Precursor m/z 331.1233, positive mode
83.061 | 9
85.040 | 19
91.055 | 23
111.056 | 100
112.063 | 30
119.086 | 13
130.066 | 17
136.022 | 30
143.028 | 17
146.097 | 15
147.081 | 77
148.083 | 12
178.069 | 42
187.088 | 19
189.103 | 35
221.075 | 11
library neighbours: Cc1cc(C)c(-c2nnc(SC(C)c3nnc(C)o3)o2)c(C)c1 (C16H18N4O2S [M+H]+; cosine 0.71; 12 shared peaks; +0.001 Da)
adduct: [M+H]+
neutral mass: 330.1150
formula: C16H18N4O2S
fragments: 189.103 C11H13N2O+, 111.056 C5H7N2O+, 91.055 C7H7+
smiles: Cc1nnc(C(C)Sc2nnc(-c3ccc(C(C)C)cc3)o2)o1
instrument: Bruker timsTOF Pro 2
collision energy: 40 eV
ccs: 183.3
